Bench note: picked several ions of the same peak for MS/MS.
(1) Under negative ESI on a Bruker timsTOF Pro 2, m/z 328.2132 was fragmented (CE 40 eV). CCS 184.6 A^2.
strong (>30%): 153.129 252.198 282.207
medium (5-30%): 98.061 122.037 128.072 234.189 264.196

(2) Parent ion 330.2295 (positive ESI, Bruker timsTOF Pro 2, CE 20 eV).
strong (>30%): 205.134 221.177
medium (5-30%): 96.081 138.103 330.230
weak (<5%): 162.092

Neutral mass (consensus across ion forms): 329.2205 from 328.2132 as [M-H]-, 329.2222 from 330.2295 as [M+H]+
FORMULA	C18H27N5O
FRAGMENTS	from the [M-H]- precursor, 98.061 C5H8NO-
SMILES	CCCn1c(C)nnc1CN1CCC(Oc2ccc(C)cn2)CC1
